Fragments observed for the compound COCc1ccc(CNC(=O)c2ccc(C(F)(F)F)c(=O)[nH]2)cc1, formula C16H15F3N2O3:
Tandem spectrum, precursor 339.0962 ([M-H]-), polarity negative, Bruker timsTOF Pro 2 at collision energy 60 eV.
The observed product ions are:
tall (30-100%): 142.011 94.010 162.017 114.017 94.995
medium (5-30%): 74.004 122.004
short (0-5%): 92.015 78.999
CCS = 184.2
